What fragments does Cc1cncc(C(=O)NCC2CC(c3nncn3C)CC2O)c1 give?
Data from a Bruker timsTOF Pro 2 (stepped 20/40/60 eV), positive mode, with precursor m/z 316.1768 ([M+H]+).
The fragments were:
m/z	Intensity	Ion
77.0397	4	C6H5+
79.0554	4	C6H7+
84.0566	6	C3H6N3+
92.0507	35	C6H6N+
120.0461	34	C7H6NO+
137.0718	2	C7H9N2O+
146.0722	6	C8H8N3+
147.0796	9
148.0873	3	C8H10N3+
150.1033	3	C8H12N3+
162.1035	54	C9H12N3+
180.1142	6	C9H14N3O+
197.1083	3	C13H13N2+
280.1566	4	C16H18N5+
298.1673	61	C16H20N5O+
316.1774	100	C16H22N5O2+
Collision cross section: 178.8
